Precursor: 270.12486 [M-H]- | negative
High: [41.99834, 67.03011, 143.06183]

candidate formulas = C15H17N3O2 (+0.2 ppm), C7H19ClFN7O (-0.8 ppm), C12H21ClF3N (+2.5 ppm), C10H20F3N3S (-3.2 ppm), C12H18FN3O3 (-4.0 ppm); 9 CHNOPSFCl formulas within 5 ppm
formula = C15H17N3O2
smiles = CC(NC(=O)C1(O)CC1)c1ccc(-n2ccnc2)cc1
instrument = Orbitrap ID-X
collision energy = 60% (normalized)
